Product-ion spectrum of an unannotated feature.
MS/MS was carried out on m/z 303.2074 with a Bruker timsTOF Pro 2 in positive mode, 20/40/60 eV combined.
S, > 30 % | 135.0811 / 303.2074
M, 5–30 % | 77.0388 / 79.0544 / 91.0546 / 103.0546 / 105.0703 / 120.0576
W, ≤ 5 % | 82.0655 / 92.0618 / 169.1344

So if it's [M+H]+, the molecule itself is 303.2074 - 1.0073 = 302.2001 Da.
Entry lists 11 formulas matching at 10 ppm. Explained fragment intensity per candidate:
C18H26N2O2 +2.3 ppm, 97%
C8H24F2N8O2 +3.6 ppm, 63%
C13H27ClN6 +5.1 ppm, 72%
C11H23FN8O +7.4 ppm, 95%
C13H24F2N6 -9.7 ppm, 26%
Coverage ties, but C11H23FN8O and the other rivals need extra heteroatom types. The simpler C18H26N2O2 is right (+2.3 ppm; RDBE 7).
Given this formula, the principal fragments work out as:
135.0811 C9H11O+, loss of C9H16N2O
120.0576 C8H8O+, loss of C10H19N2O
105.0703 C8H9+, loss of C10H18N2O2
103.0546 C8H7+, loss of C10H20N2O2
91.0546 C7H7+, loss of C11H20N2O2; benzyl/tropylium
79.0544 C6H7+, loss of C12H20N2O2
77.0388 C6H5+, loss of C12H22N2O2; phenyl
Annotation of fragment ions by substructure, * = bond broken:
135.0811 *Cc1ccc(C)c(OC)c1
120.0576 *c1ccc(C)c(OC)c1
105.0703 *Cc1ccc(C)c(*)c1
103.0546 *Cc1ccc(C)c(*)c1
Verdict: N-{1-[(3-methoxy-4-methylphenyl)methyl]piperidin-4-yl}cyclopropanecarboxamide, formula C18H26N2O2, SMILES C1CC1C(=O)NC1CCN(Cc2ccc(C)c(OC)c2)CC1.
